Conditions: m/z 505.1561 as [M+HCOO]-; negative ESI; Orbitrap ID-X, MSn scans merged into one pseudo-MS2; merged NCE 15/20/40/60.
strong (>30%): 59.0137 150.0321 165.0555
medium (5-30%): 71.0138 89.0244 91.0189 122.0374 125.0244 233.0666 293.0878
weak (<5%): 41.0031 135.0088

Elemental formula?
C20H28O12
Structure, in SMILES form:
COc1ccc(C(C)=O)c(OC2OC(COC3OCC(O)(CO)C3O)C(O)C(O)C2O)c1
Known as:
Apiopaeonoside
Isolated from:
Paeonia suffruticosa
